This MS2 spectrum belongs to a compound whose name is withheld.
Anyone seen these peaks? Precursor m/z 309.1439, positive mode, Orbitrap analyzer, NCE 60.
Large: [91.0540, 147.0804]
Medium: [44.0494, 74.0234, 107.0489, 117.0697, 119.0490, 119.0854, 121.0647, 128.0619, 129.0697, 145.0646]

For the [M+H-H2O]+ case the neutral comes to 309.1439 + 17.0033 = 326.1472 Da.
Formula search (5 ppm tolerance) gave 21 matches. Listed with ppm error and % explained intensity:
C9H23N6O5P +1.3 ppm, 95%
C15H22N2O6 -1.8 ppm, 100%
C16H23FN2O2S +2.3 ppm, 97%
Preferred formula C15H22N2O6 -- -1.8 ppm, RDBE 6, strongest fragment support.
Formulas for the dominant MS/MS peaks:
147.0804 C10H11O+, loss of C5H10N2O4
129.0697 C10H9+, loss of C5H12N2O5
128.0619 C10H8+, loss of C5H13N2O5
121.0647 C8H9O+, loss of C7H12N2O4
119.0854 C9H11+, loss of C6H10N2O5
119.0490 C8H7O+, loss of C7H14N2O4
107.0489 C7H7O+, loss of C8H14N2O4
91.0540 C7H7+, loss of C8H14N2O5
44.0494 C2H6N+, loss of C13H15NO5
Which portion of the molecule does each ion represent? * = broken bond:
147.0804 *C(C)C(*)C12CC1CC=CC2=O
121.0647 *C(*)C12CC1CC=CC2=O
119.0490 *C(*)C12CC1CC=CC2=O
107.0489 *C12CC1CC=CC2=O
Note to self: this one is C1=CCC2CC2(C(O)C(C)NC(=O)C(N)CC(O)C(=O)O)C1=O, C15H22N2O6.
